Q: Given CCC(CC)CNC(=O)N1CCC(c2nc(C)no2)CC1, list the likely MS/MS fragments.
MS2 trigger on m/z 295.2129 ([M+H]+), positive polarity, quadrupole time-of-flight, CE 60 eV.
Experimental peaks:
65.0397; 7 (C5H5+) | 77.0394; 17 | 80.0500; 22 (C5H6N+) | 81.0581; 7 (C5H7N+) | 82.0648; 55 (C5H8N+) | 83.0245; 15 (C3H3N2O+) | 84.0455; 10 (C4H6NO+) | 84.0809; 100 (C5H10N+) | 92.0497; 23 (C6H6N+) | 93.0577; 24 (C6H7N+) | 94.0656; 58 (C6H8N+) | 95.0608; 19 (C5H7N2+) | 108.0682; 7 (C6H8N2+) | 110.0847; 15 (C6H10N2+) | 112.0758; 9 (C6H10NO+) | 168.1134; 15 (C8H14N3O+)
